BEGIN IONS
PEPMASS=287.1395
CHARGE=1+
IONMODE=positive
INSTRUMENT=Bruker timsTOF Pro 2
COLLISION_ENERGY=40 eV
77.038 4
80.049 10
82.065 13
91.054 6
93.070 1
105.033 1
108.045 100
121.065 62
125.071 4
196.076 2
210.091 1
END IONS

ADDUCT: [M+H]+
FORMULA: C16H18N2O3
SMILES: COC(=O)CC(NC(=O)c1cccn1C)c1ccccc1
NAME: methyl 3-[(1-methyl-1H-pyrrol-2-yl)formamido]-3-phenylpropanoate
